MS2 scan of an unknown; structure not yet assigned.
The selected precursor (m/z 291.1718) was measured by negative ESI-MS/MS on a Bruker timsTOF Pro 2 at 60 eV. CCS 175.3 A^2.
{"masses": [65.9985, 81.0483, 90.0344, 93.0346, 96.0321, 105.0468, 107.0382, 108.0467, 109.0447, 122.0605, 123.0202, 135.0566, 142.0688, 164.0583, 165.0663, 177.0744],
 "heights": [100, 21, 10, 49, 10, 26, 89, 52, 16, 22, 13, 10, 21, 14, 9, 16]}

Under [M-H]-, neutral M equals 291.1718 + 1.0073 = 292.1791 Da.
Even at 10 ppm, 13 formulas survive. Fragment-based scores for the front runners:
C9H24N8OS -1.0 ppm, 79%
C16H24N2O3 +1.3 ppm, 84%
C10H25N6O2P +4.8 ppm, 78%
C9H21FN8O2 +6.6 ppm, 78%
C14H23F3N2O +9.7 ppm, 81%
Assigning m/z 123.0202 as C5H3N2O2- works for C16H24N2O3; the same peak has no subformula in C14H23F3N2O.
Given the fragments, C16H24N2O3 is the most plausible formula (+1.3 ppm; RDBE 6).
MS2 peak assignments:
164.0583 C8H8N2O2-, loss of C8H15O
122.0605 C7H8NO-, loss of C9H15NO2
108.0467 C6H6NO-, loss of C10H17NO2
107.0382 C6H5NO-, loss of C10H18NO2
105.0468 C6H5N2-, loss of C10H18O3
93.0346 C6H5O-, loss of C10H18N2O2
65.9985 C3NO-, loss of C13H23NO2
Our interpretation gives N-(2-cyclohexyl-2-hydroxyethyl)-5-cyclopropyl-3-methyl-1,2-oxazole-4-carboxamide (C16H24N2O3): c1(C(=O)NCC(O)C2CCCCC2)c(C)noc1C1CC1
